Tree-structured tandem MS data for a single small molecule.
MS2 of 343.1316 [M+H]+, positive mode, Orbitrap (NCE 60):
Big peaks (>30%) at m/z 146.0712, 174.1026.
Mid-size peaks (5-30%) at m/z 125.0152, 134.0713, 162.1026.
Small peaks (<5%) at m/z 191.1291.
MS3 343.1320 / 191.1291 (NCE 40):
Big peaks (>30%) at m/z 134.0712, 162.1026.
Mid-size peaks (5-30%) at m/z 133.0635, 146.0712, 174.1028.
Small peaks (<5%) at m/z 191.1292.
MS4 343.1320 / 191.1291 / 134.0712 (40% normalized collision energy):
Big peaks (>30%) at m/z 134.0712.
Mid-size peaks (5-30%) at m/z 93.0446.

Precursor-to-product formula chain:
C18H20ClN4O+, minus C8H5ClO gives C10H15N4+, minus C3H7N gives C7H8N3+
Formula:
C18H19ClN4O
Elucidated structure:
CCn1c(CCNC(=O)Cc2ccc(Cl)cc2)nc2cccnc21
Common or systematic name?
2-(4-CHLOROPHENYL)-N-(2-{3-ETHYL-3H-IMIDAZO[4,5-B]PYRIDIN-2-YL}ETHYL)ACETAMIDE
